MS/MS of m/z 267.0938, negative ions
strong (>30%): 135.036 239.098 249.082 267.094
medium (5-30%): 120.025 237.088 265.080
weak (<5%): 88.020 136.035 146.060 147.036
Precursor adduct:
[M-H]-
MONOISOTOPIC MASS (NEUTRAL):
268.1012
Which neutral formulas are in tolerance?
C16H13FN2O (-0.4 ppm), C18H17Cl (-3.0 ppm), C12H22Cl2O2 (+5.2 ppm); 24 CHNOPSFCl formulas within 10 ppm
Formula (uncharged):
C16H13FN2O
Fragment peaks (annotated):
249.082 C16H10FN2-, 239.098 C15H12FN2-, 135.036 C7H4FN2-, 120.025 C7H3FN-
Tentative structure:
N#Cc1cc(F)ccc1NC1c2ccccc2CC1O
Instrument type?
Bruker timsTOF Pro 2
Collision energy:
20 eV
Collision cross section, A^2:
160.6
